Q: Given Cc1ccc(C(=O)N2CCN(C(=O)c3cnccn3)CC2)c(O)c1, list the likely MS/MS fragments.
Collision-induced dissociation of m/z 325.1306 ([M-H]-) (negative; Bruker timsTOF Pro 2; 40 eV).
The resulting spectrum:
**intense** 107.051 [C7H7O-], 176.072 [C10H10NO2-]
**moderate** 79.030 [C4H3N2-], 149.060 [C9H9O2-], 191.093 [C9H11N4O-]
**faint** 123.019, 148.050 [C7H6N3O-]
